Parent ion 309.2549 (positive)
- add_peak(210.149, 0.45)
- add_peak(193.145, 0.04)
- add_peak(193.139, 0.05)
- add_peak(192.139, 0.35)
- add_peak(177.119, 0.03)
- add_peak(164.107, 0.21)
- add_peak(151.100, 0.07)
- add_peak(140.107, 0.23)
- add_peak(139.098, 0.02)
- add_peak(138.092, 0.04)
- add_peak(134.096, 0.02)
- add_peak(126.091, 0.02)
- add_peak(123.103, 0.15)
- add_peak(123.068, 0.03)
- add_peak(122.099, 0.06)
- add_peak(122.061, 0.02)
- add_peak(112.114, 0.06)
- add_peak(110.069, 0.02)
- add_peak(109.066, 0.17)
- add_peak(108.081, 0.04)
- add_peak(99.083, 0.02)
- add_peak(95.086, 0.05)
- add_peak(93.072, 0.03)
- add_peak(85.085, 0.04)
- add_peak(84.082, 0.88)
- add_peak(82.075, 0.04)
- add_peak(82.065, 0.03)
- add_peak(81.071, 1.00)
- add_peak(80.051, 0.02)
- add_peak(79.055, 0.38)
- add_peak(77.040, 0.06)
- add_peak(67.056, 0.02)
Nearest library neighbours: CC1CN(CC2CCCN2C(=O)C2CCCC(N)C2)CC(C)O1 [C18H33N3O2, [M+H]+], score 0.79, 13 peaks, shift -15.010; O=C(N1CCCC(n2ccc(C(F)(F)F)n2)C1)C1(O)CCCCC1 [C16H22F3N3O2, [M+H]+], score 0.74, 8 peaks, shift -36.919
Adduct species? [M+H]+
Monoisotopic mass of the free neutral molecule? 308.2464
Formula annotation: C18H32N2O2
Proposed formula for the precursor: C18H33N2O2+
Give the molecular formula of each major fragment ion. 210.149 C12H20NO2+, 192.139 C12H18NO+, 84.082 C5H10N+, 81.071 C6H9+, 79.055 C6H7+
Identify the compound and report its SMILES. O=C(C1CCC(O)CC1)N1CCCC1CN1CCCCCC1
Compound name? 4-{2-[(azepan-1-yl)methyl]pyrrolidine-1-carbonyl}cyclohexan-1-ol
Which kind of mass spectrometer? Bruker timsTOF Pro 2
CE: 60 eV
